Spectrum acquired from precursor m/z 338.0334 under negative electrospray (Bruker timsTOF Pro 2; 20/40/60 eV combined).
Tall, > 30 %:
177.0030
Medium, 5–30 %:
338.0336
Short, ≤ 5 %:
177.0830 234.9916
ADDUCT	[M-H]-
FORMULA	C13H8F3N5OS
FRAGMENTS	177.0030 C4F3N4O-
SMILES	O=C(Nc1nnc(C(F)(F)F)[nH]1)c1cnc(-c2ccccc2)s1
